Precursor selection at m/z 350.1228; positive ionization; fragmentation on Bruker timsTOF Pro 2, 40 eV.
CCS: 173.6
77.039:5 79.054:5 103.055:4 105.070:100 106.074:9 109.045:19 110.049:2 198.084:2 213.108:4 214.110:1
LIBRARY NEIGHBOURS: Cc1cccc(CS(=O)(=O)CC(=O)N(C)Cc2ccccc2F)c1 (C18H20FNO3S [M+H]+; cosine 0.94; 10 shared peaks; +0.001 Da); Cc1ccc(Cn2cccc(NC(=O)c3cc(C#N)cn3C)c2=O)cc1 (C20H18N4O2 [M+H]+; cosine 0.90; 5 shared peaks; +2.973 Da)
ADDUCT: [M+H]+
FORMULA: C18H20FNO3S
FRAGMENTS: 109.045 C7H6F+, 105.070 C8H9+, 77.039 C6H5+
SMILES: Fc1ccccc1CN(C)C(=O)CS(=O)(=O)Cc1ccccc1C
